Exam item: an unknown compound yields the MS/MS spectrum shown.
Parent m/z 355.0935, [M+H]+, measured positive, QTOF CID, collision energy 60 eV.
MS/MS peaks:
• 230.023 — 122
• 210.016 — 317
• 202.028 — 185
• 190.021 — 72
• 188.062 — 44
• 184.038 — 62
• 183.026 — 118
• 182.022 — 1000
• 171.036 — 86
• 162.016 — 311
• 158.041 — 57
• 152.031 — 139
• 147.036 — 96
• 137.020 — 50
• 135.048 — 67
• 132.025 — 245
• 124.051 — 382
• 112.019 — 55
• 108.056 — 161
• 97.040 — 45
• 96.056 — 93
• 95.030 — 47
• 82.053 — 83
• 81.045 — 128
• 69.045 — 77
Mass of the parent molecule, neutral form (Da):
354.0852
Molecular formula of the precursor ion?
C14H11F4N6O+
Give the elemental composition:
C14H10F4N6O
Unsaturation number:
11
Groups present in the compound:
amide, benzene ring, pyrazole, trifluoromethyl, aryl fluoride
Compound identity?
1-(4-fluorophenyl)-N-(1-methyl-1H-pyrazol-4-yl)-5-(trifluoromethyl)-1H-1,2,3-triazole-4-carboxamide
Which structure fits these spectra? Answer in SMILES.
Cn1cc(NC(=O)c2nnn(-c3ccc(F)cc3)c2C(F)(F)F)cn1
